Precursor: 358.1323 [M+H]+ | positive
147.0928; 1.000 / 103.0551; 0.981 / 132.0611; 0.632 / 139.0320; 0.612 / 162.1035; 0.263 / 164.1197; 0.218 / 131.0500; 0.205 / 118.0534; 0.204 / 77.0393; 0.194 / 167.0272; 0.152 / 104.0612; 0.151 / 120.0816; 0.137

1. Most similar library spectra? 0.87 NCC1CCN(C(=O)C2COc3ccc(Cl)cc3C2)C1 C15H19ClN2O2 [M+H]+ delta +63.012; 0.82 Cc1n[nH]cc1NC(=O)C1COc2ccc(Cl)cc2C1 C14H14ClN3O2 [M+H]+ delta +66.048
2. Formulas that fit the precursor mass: C19H20ClN3O2 (+1.7 ppm), C13H24FNO7S (-2.0 ppm), C16H24Cl2F3N (+3.5 ppm), C9H24ClN9S2 (-9.6 ppm); 73 CHNOPSFCl formulas within 10 ppm
3. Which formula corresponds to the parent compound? C19H20ClN3O2
4. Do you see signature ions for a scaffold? 77.0393 = phenyl
5. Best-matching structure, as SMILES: O=C(C1COc2ccc(Cl)cc2C1)N1CCC(c2ccncn2)CC1
6. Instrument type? Bruker timsTOF Pro 2
7. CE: 60 eV
8. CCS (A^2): 186.2
